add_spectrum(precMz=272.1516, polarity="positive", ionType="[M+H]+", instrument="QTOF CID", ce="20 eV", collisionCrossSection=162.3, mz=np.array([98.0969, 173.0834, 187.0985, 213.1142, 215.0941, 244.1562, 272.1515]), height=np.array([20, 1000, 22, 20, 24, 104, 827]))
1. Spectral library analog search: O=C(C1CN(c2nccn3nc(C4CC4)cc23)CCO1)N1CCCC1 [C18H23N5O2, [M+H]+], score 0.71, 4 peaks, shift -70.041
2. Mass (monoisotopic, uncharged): 271.1433
3. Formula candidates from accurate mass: C11H18FN5O2 (-0.5 ppm), C14H17N5O (+3.7 ppm), C8H19F2N5O3 (-4.7 ppm), C14H25NS2 (+5.5 ppm); 14 CHNOPSFCl formulas within 10 ppm
4. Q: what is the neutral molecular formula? C14H17N5O
5. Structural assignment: CCC1C(=O)N(C)CCN1c1ccc2nccnc2n1
